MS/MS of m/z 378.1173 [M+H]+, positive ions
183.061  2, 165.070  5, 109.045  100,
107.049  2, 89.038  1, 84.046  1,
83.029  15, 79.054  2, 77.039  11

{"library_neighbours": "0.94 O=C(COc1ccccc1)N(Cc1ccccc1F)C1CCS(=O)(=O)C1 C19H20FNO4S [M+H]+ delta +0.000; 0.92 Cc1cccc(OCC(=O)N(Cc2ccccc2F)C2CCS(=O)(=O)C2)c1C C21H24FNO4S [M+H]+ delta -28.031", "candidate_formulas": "C19H20FNO4S (+0.8 ppm), C18H18F2N3O2P (-1.2 ppm), C12H28NO6PS2 (+1.2 ppm), C11H16FN7O7 (+1.3 ppm), C13H19N3O10 (+7.9 ppm); 116 CHNOPSFCl formulas within 10 ppm", "formula": "C19H20FNO4S", "fragments": "109.045 C7H6F+; 77.039 C6H5+", "diagnostic_ions": "109.045 = fluorobenzyl; 77.039 = phenyl", "groups": "amide; sulfone; benzene ring; aryl fluoride", "smiles": "O=C(COc1ccccc1)N(Cc1cccc(F)c1)C1CCS(=O)(=O)C1", "instrument": "Bruker timsTOF Pro 2", "collision_energy": "60 eV", "ccs": "191.1"}
